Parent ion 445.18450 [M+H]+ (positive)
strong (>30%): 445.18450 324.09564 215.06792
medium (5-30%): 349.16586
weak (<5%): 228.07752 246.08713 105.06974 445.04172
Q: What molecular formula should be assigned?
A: C23H23F3N4O2
Q: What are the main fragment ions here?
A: 349.16586 C20H21N4O2+, 324.09564 C15H13F3N3O2+, 215.06792 C11H10F3O+
Q: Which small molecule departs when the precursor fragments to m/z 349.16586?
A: C3H3F3
Q: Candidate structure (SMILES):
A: c1cc(OC)ccc1C1CC(C(F)(F)F)n2ncc(C(=O)NCCc3ccccc3)c2N1
Q: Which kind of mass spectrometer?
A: Orbitrap ID-X
Q: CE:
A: 20% (normalized)
